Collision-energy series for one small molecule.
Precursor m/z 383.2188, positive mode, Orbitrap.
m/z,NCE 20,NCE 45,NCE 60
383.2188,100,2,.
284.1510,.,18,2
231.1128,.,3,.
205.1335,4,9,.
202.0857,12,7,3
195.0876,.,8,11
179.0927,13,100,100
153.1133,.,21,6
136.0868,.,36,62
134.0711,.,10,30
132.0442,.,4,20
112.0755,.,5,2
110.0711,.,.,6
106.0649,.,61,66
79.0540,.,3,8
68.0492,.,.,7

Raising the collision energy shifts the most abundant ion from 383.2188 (C20H27N6O2+) to 179.0927 (C8H11N4O+).
What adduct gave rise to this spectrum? [M+H]+. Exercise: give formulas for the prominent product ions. 284.1510 C15H18N5O+, 202.0857 C12H12NO2+, 179.0927 C8H11N4O+, 153.1133 C7H13N4+, 136.0868 C7H10N3+, 134.0711 C7H8N3+, 132.0442 C8H6NO+, 106.0649 C7H8N+. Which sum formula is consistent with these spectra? C20H26N6O2. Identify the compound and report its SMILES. Cc1nnc2n1CC(NC(=O)Nc1cccc(CN3CCCCC3=O)c1)CC2.
